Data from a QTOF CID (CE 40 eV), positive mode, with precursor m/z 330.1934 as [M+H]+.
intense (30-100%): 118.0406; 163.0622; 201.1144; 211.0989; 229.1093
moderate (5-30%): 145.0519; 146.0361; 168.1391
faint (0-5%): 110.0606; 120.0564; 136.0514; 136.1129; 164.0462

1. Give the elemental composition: C17H23N5O2
2. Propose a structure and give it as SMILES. CCc1nnc(C2CCCN(C(=O)c3cnc(C)nc3C)C2C)o1
